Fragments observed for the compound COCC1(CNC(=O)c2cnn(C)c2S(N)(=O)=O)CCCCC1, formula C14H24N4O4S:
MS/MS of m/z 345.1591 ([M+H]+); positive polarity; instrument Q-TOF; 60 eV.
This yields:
81.0218 31
94.0409 51 C4H4N3+
109.0406 27 C5H5N2O+
109.1016 43 C8H13+
121.0276 27
122.0357 154 C5H4N3O+
124.0515 236 C5H6N3O+
125.0351 111
139.9921 77 C4H2N3OS+
155.9992 39 C5H4N2O2S+
170.0025 122 C5H4N3O2S+
188.0134 999
Collision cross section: 179.2
